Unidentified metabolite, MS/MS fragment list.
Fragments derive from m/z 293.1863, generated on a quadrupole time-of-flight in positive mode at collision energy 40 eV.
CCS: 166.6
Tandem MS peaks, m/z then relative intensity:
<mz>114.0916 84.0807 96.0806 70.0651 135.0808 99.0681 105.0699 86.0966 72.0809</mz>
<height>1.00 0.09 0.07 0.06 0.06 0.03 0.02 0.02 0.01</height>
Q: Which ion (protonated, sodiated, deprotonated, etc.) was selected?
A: [M+H]+
Q: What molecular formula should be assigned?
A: C16H24N2O3
Q: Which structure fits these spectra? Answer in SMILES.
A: COc1ccc(CCNC(=O)CN2CCOC(C)C2)cc1
Q: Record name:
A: N-[2-(4-methoxyphenyl)ethyl]-2-(2-methylmorpholin-4-yl)acetamide
